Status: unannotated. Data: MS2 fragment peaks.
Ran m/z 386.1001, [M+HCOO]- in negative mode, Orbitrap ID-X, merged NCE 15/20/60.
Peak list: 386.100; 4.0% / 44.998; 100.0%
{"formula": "C12H18F3N3O3S", "smiles": "Cc1c(S(=O)(=O)N2CCCC(O)(C(F)(F)F)CC2)cnn1C"}
